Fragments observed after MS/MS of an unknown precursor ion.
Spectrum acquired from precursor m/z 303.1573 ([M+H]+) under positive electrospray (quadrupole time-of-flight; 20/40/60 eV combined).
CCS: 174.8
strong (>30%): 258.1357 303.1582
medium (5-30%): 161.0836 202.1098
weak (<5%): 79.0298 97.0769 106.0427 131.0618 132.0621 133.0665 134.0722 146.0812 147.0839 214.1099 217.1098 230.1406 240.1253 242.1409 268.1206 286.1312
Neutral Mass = 302.1491
Precursor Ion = C14H19N6O2+
Fragments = 258.1357 C13H16N5O+; 230.1406 C12H16N5+; 202.1098 C10H12N5+; 161.0836 C8H9N4+; 134.0722 C7H8N3+
Neutral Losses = CH3NO (formamide (or NH3 + CO)) to 258.1357
Formula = C14H18N6O2
Rdbe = 9
Groups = amide; alcohol; aniline nitrogen; pyrrolidine; pyrazole
Smiles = Cc1cc(C)n(-c2ccc(N3CCC(O)(C(N)=O)C3)nn2)n1
